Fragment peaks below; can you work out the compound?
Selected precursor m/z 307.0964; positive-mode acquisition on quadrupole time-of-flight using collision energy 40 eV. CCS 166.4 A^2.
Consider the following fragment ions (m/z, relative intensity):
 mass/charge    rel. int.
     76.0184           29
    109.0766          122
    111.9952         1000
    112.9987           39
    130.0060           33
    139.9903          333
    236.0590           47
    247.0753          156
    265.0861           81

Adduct [M+H]+ -> M = 307.0964 - 1.0073 = 306.0891 Da
At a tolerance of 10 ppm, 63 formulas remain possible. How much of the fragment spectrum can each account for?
C10H16FN4O4P -0.6 ppm, 100%
C9H12F2N6O4 +1.0 ppm, 100%
C14H15ClN4O2 +2.5 ppm, 100%
C13H15N4O3P +3.1 ppm, 100%
C12H11FN6O3 +4.8 ppm, 100%
Fragment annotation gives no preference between C14H15ClN4O2 and C9H12F2N6O4; C14H15ClN4O2 is the formula (+2.5 ppm, RDBE 9).
Consistent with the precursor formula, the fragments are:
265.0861 C12H14ClN4O+, loss of C2H2O
247.0753 C12H12ClN4+, loss of C2H4O2
139.9903 C6H3ClNO+, loss of C8H13N3O
111.9952 C5H3ClN+, loss of C9H13N3O2
109.0766 C6H9N2+, loss of C8H7ClN2O2
Fragmentation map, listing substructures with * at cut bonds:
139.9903 *C(=O)c1ccc(Cl)cn1
111.9952 *c1ccc(Cl)cn1
The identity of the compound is Cc1nc(C2CCCN(C(=O)c3ccc(Cl)cn3)C2)no1, formula C14H15ClN4O2.
